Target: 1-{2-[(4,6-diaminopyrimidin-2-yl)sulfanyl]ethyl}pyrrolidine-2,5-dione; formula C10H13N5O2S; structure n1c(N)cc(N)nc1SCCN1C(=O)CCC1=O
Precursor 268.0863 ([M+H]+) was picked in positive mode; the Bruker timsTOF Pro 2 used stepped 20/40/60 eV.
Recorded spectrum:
67.029   4
98.060   18 "C5H8NO+"
103.033   2
109.051   3 "C4H5N4+"
126.055   100 "C6H8NO2+"
143.039   41 "C4H7N4S+"
145.035   2
169.055   5 "C6H9N4S+"
268.087   100 "C10H14N5O2S+"
Collision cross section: 155.4
